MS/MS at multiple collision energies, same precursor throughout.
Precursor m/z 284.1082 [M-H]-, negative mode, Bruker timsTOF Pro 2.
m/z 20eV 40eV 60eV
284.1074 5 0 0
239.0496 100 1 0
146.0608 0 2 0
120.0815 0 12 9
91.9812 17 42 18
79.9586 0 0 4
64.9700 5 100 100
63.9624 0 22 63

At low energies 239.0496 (C10H11N2O3S-) dominates the spectrum; 64.9700 (HO2S-) does so at high energies.
Formula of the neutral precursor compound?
C12H19N3O3S
In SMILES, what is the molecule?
Cc1cccc(C)c1NC(=O)CNS(=O)(=O)N(C)C
